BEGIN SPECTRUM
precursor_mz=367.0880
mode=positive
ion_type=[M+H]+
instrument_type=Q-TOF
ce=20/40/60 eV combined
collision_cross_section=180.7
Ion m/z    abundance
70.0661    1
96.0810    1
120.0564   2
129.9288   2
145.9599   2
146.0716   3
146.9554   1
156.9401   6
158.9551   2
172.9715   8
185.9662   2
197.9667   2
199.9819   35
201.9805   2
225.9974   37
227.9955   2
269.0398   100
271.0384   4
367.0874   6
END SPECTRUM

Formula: C14H19BrN6O
Smiles: CCc1noc(C(C)N2CCN(c3ncncc3Br)CC2)n1
